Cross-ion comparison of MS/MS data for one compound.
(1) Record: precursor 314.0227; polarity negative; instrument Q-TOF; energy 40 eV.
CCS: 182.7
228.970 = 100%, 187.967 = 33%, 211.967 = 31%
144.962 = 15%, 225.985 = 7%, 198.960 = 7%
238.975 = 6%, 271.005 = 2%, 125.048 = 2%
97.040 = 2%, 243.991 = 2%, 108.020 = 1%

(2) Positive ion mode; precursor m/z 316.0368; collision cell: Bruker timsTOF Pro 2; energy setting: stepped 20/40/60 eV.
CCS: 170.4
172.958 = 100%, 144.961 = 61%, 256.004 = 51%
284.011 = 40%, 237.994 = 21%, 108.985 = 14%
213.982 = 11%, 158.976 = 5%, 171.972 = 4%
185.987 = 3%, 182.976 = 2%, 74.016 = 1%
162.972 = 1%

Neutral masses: 315.0300 from 314.0227 as [M-H]-; 315.0295 from 316.0368 as [M+H]+.
Question: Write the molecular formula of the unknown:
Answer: C11H11Cl2N5O2
Question: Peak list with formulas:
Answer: from the [M+H]+ precursor, 284.011 C10H8Cl2N5O+; 213.982 C9H6Cl2NO+; 172.958 C7H3Cl2O+; 144.961 C6H3Cl2+; 108.985 C6H2Cl+
Question: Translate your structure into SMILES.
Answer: COCC(NC(=O)c1cc(Cl)cc(Cl)c1)c1nnn[nH]1
